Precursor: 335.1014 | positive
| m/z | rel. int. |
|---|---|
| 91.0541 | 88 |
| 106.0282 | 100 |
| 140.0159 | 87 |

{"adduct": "[M+Na]+", "formula": "C18H12N6", "groups": "pyridine", "smiles": "c1ccc(-c2nc(-c3ccccn3)nc(-c3ccccn3)n2)nc1", "instrument": "Orbitrap ID-X", "collision_energy": "60% (normalized)"}
